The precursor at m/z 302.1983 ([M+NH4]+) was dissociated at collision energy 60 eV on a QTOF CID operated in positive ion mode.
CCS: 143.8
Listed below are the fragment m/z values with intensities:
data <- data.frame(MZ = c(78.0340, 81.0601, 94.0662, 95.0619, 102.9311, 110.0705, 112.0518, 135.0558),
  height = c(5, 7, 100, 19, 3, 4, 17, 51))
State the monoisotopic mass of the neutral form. 284.1637
Ion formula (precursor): C16H24N5O+
Major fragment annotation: 135.0558 C7H7N2O+; 112.0518 C4H6N3O+; 110.0705 C5H8N3+; 94.0662 C6H8N+; 78.0340 C5H4N+
Which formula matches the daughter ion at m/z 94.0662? C6H8N+
Interpret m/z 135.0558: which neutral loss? C9H17N3
Formula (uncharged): C16H20N4O
Total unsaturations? 9
Key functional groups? alcohol; tertiary amine; benzene ring; pyrrolidine
Identify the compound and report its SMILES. N1(CC=Cc2ccccc2)CCC(O)(Cn2ccnn2)C1
Name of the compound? 1-(3-phenylprop-2-en-1-yl)-3-[(1H-1,2,3-triazol-1-yl)methyl]pyrrolidin-3-ol
